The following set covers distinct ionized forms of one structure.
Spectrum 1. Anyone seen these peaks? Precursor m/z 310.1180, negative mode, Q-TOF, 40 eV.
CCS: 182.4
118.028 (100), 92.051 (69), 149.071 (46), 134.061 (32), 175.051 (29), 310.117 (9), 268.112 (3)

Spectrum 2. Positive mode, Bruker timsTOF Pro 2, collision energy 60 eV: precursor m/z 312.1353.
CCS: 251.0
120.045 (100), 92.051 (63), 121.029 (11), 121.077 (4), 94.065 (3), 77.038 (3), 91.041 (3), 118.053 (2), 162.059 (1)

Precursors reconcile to 311.1253 from 310.1180 as [M-H]-, 311.1280 from 312.1353 as [M+H]+.
{"formula": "C17H17N3O3", "fragments": "from the [M+H]+ precursor, 121.077 C7H9N2+, 120.045 C7H6NO+, 94.065 C6H8N+, 92.051 C6H6N+", "smiles": "O=C(Nc1ccc(C(=O)NC)cc1)c1ccc(NC(C)=O)cc1"}
